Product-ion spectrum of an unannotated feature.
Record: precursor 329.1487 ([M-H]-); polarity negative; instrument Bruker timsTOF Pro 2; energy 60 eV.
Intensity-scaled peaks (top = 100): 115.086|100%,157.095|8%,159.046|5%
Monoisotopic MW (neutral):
330.1555
Ion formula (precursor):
C16H20F3N2O2-
Peak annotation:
115.086 C5H11N2O-
How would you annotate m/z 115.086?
C5H11N2O-
Neutral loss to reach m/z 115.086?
C11H9F3O
Composition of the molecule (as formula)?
C16H21F3N2O2
What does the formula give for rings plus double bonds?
6
Q: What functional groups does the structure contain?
amide; benzene ring; trifluoromethyl
SMILES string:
CC(=O)NC(C(=O)NCCc1ccc(C(F)(F)F)cc1)C(C)C
